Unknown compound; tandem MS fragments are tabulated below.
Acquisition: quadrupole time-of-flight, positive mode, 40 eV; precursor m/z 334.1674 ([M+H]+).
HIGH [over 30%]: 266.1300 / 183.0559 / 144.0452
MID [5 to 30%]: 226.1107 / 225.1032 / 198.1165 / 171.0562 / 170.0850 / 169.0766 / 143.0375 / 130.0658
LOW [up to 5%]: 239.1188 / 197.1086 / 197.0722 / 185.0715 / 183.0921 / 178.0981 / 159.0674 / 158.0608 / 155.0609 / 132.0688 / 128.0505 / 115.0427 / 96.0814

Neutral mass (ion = [M+H]+): 334.1674 - 1.0073 = 333.1601 Da.
Neutral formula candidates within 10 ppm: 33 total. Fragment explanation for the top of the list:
C16H20FN5O2 +0.1 ppm, 80%
C17H24N3O2P -1.5 ppm, 80%
C11H21ClFN9 +2.6 ppm, 89%
C19H19N5O +3.5 ppm, 100%
C16H23N5OS -6.6 ppm, 80%
best_formula=C19H19N5O ppm_error=+3.5 rdbe=13
Fragments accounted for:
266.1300 C16H16N3O+, loss of C3H4N2
183.0559 C11H7N2O+, loss of C8H13N3
171.0562 C10H7N2O+, loss of C9H13N3
144.0452 C9H6NO+, loss of C10H14N4
130.0658 C9H8N+, loss of C10H12N4O
Here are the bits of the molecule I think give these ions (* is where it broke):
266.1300 *CC1CCCN1C(=O)c1cc2ccccc2n1CC#N
183.0559 *C(=O)c1cc2ccccc2n1CC#N
144.0452 *C(=O)c1cc2ccccc2n1*
130.0658 *Cn1c(*)cc2ccccc21
ID: N#CCn1c(C(=O)N2CCCC2Cn2cccn2)cc2ccccc21  FORMULA: C19H19N5O
